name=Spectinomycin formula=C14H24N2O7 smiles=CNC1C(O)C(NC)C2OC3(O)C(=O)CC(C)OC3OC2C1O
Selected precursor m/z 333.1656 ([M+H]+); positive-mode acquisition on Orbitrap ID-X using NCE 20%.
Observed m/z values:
> 30 %: [333.165 [C14H25N2O7+]]
5–30 %: [98.060 [C5H8NO+], 116.070 [C5H10NO2+], 140.070 [C7H10NO2+], 158.081 [C7H12NO3+], 189.123 [C8H17N2O3+]]
≤ 5 %: [100.075 [C5H10NO+], 315.155 [C14H23N2O6+]]
